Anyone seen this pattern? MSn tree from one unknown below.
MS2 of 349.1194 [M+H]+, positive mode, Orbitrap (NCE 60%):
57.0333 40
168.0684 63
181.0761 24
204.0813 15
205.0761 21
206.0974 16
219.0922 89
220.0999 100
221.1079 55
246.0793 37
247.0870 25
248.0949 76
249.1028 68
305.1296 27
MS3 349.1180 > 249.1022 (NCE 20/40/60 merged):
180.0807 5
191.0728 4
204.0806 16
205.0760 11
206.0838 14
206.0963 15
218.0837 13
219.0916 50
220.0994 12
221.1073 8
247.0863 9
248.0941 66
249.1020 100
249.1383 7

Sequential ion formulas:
C20H17N2O4+ -(C4H4O3)-> C16H13N2O+
FORMULA	C20H16N2O4
NP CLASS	Alkaloids / Tryptophan alkaloids / Pyrroloquinoline alkaloids
NAME	camptothecin
SMILES	CCC1(O)C(=O)OCc2c1cc1n(c2=O)Cc2cc3ccccc3nc2-1
REPORTED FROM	Camptotheca acuminata, Nothapodytes nimmoniana, Ophiorrhiza pumila, Ophiorrhiza liukiuensis and 7 more
